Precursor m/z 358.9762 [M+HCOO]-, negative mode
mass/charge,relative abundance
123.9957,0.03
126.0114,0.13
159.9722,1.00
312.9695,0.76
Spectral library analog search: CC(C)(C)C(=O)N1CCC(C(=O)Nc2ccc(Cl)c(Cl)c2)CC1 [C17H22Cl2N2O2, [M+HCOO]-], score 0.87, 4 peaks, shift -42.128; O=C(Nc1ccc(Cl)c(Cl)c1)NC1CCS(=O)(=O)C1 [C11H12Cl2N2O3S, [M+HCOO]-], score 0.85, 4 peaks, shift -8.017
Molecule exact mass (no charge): 313.9780
Molecular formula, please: C13H9Cl3N2O
Annotate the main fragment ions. 312.9695 C13H8Cl3N2O-, 159.9722 C6H4Cl2N-, 126.0114 C6H5ClN-
Assign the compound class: Benzene and substituted derivatives / Halobenzenes
Functional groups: urea; benzene ring; aryl chloride
Q: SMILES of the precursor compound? O=C(Nc1ccc(Cl)cc1)Nc1ccc(Cl)c(Cl)c1
Chemical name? Triclocarban
Instrument: Orbitrap ID-X
CE: NCE 15/20/60 merged
